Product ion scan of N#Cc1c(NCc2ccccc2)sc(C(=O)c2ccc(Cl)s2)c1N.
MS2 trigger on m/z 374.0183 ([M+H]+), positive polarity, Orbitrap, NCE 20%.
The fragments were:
ProductMz:
374.0180 256.0536 144.9509 91.0541
Abund:
71 100 14 23
